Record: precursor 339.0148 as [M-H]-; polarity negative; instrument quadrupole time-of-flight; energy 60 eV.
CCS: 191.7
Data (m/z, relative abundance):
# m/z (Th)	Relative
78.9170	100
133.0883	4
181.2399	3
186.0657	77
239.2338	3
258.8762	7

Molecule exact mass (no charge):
340.0223
State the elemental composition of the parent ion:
C14H13BrFN2O2-
Which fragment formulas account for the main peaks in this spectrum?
78.9170 Br-
Annotate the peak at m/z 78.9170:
Br-
Which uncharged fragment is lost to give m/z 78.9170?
C14H13FN2O2
Characteristic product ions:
78.9170 = bromide
What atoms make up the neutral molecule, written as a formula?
C14H14BrFN2O2
Unsaturation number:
8
Which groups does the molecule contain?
amide; benzene ring; aryl fluoride; aryl bromide
Structure, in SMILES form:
Cc1noc(C)c1NC(=O)CCc1cccc(F)c1Br
